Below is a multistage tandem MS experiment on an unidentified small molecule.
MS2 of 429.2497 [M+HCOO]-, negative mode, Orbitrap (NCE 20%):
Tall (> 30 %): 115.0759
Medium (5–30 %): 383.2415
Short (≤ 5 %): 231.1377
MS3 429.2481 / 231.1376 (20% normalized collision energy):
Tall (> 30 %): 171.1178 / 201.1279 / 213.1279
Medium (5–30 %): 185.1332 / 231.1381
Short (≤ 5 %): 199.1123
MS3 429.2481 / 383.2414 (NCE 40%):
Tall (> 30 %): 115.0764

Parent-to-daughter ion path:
C22H37O8-, minus C7H18O6 gives C15H19O2-
C22H37O8-, minus CH2O2 gives C21H35O6-
{"formula": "C21H36O6", "smiles": "CCCCCC(=O)OC1C=C(CO)C(O)(CO)C2(C)C(O)CCC(C)(C)C12", "name": "Nanangenine G"}
